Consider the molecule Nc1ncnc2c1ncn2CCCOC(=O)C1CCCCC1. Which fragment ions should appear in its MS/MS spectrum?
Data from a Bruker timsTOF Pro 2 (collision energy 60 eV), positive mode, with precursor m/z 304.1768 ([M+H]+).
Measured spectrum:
strong (>30%): 83.0857 119.0357 136.0625
medium (5-30%): 94.0396 121.0516 148.0624 159.0670 176.0938
weak (<5%): 81.0701 92.0247 131.0350 134.0721 135.0543 149.0836
CCS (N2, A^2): 175.7
